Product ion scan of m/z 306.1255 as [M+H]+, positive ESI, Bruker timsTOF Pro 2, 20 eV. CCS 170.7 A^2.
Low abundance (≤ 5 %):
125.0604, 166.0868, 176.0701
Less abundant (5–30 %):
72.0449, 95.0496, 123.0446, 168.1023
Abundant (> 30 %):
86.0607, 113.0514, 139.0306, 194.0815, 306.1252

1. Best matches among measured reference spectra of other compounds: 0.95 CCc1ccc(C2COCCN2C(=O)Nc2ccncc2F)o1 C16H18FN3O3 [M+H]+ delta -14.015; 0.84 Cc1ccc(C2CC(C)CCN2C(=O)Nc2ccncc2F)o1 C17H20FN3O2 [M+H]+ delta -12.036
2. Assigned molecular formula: C15H16FN3O3
3. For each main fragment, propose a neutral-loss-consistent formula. 194.0815 C10H12NO3+, 168.1023 C9H14NO2+, 139.0306 C6H4FN2O+, 123.0446 C7H7O2+, 113.0514 C5H6FN2+, 95.0496 C6H7O+, 86.0607 C4H8NO+, 72.0449 C3H6NO+
4. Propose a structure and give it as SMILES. Cc1ccc(C2COCCN2C(=O)Nc2ccncc2F)o1
